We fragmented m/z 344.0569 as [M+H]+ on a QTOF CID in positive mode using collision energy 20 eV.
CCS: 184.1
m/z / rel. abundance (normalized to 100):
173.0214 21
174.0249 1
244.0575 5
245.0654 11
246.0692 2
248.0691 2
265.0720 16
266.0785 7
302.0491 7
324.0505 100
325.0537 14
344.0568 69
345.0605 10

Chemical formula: C15H12F3NO3S
Best-matching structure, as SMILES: CS(=O)(=O)c1ccc(NC(=O)c2cccc(C(F)(F)F)c2)cc1
